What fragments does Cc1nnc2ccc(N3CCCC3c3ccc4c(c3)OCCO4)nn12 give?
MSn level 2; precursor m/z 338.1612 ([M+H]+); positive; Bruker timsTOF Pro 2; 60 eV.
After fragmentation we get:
[91.055, 5] [103.055, 5] [105.071, 6] [115.055, 10] [117.071, 7] [118.043, 8] [134.060, 12] [135.067, 100] [150.078, 10] [162.079, 13] [174.069, 9]
